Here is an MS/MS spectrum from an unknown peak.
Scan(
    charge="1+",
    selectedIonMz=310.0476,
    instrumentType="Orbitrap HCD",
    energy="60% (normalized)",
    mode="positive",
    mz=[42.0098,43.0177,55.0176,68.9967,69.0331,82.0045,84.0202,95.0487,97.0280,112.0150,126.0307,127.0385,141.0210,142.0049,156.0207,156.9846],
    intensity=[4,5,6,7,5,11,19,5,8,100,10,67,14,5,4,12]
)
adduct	[M+H]+
formula	C14H12ClNO5
smiles	COc1ccc(NC(=O)c2cc(=O)c(OC)co2)cc1Cl
